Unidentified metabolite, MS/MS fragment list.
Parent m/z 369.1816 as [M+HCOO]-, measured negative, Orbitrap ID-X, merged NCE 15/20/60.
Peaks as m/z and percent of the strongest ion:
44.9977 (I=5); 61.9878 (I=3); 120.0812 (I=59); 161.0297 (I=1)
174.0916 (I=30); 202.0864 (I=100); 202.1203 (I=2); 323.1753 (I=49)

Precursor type [M+HCOO]-; M(neutral) = 369.1816 - 44.9982 = 324.1834 Da.
Taking C20H24N2O2 from the 13 candidates at 5 ppm (-1.2 ppm error, RDBE 10).
So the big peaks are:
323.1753 C20H23N2O2-, loss of formic acid from the adduct (CH2O2)
202.0864 C12H12NO2-, loss of C9H13NO2
174.0916 C11H12NO-, loss of C10H13NO3
120.0812 C8H10N-, loss of C13H15NO4
The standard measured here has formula C20H24N2O2 and structure Cc1cc(C)cc(NC(=O)CCC(=O)Nc2cc(C)cc(C)c2)c1.
